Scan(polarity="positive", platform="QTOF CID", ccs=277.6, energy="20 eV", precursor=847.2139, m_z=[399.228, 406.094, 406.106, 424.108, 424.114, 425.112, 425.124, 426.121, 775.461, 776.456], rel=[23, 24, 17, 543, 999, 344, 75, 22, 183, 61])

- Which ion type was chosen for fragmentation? [2M+H]+
- Give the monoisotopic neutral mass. 423.1042
- Composition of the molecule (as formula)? C19H16F3N3O5
